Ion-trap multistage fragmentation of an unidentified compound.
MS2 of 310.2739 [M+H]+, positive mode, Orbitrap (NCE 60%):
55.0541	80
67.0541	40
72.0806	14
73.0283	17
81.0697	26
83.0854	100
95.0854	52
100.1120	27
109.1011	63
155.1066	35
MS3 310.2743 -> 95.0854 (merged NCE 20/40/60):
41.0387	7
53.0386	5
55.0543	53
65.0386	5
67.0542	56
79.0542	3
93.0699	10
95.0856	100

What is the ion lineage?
C19H36NO2+ -(C12H25NO2)-> C7H11+
Neutral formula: C19H35NO2
Give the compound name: dicyclomine
Identify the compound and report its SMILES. CCN(CC)CCOC(=O)C1(C2CCCCC2)CCCCC1
